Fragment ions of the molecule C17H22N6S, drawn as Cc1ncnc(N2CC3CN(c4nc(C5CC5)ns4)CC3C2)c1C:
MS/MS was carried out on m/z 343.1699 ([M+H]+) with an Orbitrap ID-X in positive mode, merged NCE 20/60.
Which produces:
100.0210 / 3
109.0755 / 6
127.0320 / 6
136.0865 / 6
147.0660 / 3
150.1021 / 4
174.1023 / 5
176.0927 / 5
186.1021 / 3
188.1179 / 3
244.1555 / 26
343.1693 / 100
